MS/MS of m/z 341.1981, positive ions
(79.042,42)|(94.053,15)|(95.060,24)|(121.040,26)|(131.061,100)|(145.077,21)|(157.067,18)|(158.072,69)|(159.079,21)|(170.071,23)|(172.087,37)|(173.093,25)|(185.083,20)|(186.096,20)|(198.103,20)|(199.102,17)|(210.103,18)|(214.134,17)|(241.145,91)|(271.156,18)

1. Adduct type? [M+H]+
2. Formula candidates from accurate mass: C19H24N4O2 (+2.6 ppm), C19H32OS2 (+4.0 ppm), C16H30F2O3S (+7.2 ppm); 37 CHNOPSFCl formulas within 10 ppm
3. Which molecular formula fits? C19H24N4O2
4. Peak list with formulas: 241.145 C14H17N4+; 198.103 C12H12N3+; 172.087 C10H10N3+; 170.071 C10H8N3+; 158.072 C9H8N3+; 145.077 C9H9N2+; 95.060 C5H7N2+; 79.042 C5H5N+
5. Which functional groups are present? amide, pyridine, pyrazole
6. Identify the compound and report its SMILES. C=CCOCC(=O)N1Cc2cnn(-c3ccncc3)c2CC(C)(C)C1
7. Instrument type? Bruker timsTOF Pro 2
8. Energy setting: 60 eV
9. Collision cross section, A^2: 187.6
